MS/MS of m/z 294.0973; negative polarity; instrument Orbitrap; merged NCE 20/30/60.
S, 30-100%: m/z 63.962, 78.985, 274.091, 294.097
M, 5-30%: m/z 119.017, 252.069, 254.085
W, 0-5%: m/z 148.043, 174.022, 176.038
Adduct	[M-H]-
Neutral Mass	295.1054
Formula	C12H19F2NO3S
Smiles	C1CCC(C(=O)NCC2(S(C)(=O)=O)CC2)CC1(F)F
